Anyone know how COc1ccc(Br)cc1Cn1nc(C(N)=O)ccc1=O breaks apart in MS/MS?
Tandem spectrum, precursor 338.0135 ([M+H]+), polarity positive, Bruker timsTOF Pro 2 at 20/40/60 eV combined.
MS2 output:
peak_mz = 198.9759 170.9810 168.9653 92.0624 90.0473 89.0392
RelativeIntensity = 100 5 53 4 16 10
label = [C8H8BrO+] [C7H8Br+] [C7H6Br+] [C7H8+] [C7H6+] [C7H5+]
